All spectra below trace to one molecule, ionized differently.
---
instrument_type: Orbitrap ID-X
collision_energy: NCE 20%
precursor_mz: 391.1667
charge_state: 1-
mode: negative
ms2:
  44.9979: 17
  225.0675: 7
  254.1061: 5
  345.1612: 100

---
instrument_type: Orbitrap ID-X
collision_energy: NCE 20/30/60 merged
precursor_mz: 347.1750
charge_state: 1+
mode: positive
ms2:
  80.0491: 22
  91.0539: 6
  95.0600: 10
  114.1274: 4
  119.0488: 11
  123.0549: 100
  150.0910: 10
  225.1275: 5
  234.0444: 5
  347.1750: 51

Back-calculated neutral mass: 346.1685 from 391.1667 as [M+HCOO]-; 346.1677 from 347.1750 as [M+H]+.
1. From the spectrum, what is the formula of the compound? C22H22N2O2
2. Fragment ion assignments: from the [M+HCOO]- precursor, 345.1612 C22H21N2O2-, 254.1061 C15H14N2O2-, 225.0675 C13H9N2O2-
3. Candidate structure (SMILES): CCOc1ccc(C(Cc2ccccc2)NC(=O)c2ccncc2)cc1
4. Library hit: N-[1-(4-ethoxyphenyl)-2-phenylethyl]isonicotinamide
